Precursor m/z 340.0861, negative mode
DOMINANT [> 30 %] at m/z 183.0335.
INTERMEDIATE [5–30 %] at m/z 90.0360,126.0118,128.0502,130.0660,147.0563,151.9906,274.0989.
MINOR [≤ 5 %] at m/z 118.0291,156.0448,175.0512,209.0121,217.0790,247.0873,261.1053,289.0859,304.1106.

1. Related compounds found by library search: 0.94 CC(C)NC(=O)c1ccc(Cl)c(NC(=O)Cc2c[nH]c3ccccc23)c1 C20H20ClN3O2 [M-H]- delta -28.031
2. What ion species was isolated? [M-H]-
3. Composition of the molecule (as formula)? C18H16ClN3O2
4. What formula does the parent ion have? C18H15ClN3O2-
5. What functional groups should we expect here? amide; benzene ring; indole; aryl chloride
6. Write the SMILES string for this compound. CNC(=O)c1ccc(Cl)c(NC(=O)Cc2c[nH]c3ccccc23)c1
7. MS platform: Bruker timsTOF Pro 2
8. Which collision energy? 40 eV
9. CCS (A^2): 172.7
